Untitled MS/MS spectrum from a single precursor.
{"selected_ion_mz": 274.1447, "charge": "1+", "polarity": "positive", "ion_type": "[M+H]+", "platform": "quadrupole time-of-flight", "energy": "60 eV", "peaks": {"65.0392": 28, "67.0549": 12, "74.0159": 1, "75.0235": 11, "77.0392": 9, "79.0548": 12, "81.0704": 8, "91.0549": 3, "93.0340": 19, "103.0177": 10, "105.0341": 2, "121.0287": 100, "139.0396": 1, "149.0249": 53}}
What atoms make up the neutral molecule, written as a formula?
C16H19NO3
Name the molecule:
3-{octahydro-1H-cyclopenta[b]pyridine-1-carbonyl}benzoic acid
Proposed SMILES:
O=C(O)c1cccc(C(=O)N2CCCC3CCCC32)c1
